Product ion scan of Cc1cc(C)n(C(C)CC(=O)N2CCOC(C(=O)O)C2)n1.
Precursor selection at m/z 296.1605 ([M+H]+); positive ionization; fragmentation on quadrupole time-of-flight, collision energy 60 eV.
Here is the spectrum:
+++, above 30% of base peak	97.077 [C5H9N2+] 86.061 [C4H8NO+] 123.092 [C7H11N2+]
++, 5-30%	69.035 [C4H5O+]
+, below 5%	84.045 [C4H6NO+] 132.066 [C5H10NO3+] 130.051 [C5H8NO3+] 68.050 [C4H6N+]
Ion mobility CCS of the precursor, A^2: 166.4
